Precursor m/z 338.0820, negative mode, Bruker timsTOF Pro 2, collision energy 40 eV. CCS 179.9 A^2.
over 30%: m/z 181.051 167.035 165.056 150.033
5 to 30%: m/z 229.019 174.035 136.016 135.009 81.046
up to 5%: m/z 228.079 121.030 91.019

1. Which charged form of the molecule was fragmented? [M-H]-
2. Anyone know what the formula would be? C14H17N3O5S
3. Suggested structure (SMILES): COC(=O)c1ccc(S(=O)(=O)NCc2ccnn2C)cc1OC
